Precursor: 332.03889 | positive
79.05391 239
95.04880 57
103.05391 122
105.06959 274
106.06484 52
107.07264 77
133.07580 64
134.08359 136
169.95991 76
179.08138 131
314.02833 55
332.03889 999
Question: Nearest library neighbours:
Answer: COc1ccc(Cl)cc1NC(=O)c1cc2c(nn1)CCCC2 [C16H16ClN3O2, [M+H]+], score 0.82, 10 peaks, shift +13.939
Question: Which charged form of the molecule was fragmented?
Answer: [M+H]+
Question: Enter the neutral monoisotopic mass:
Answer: 331.0320
Question: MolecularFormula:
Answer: C15H14BrN3O
Question: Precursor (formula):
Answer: C15H15BrN3O+
Question: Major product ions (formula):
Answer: 314.02833 C15H13BrN3+; 169.95991 C6H5BrN+; 134.08359 C8H10N2+; 133.07580 C8H9N2+; 79.05391 C6H7+
Question: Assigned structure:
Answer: O=C(Nc1ccccc1Br)c1cc2c(nn1)CCCC2
Question: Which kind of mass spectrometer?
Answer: Orbitrap ID-X
Question: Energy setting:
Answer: merged NCE 20/45/60
